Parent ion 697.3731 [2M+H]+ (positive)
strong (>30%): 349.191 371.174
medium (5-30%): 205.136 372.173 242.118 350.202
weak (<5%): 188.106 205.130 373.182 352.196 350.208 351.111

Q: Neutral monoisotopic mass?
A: 348.1838
Q: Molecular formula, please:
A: C22H24N2O2
Q: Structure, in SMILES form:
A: CN(C(=O)C1CCN(C(=O)C2CC2c2ccccc2)C1)c1ccccc1
Q: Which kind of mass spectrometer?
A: Bruker timsTOF Pro 2
Q: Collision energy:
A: 40 eV
Q: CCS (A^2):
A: 266.9
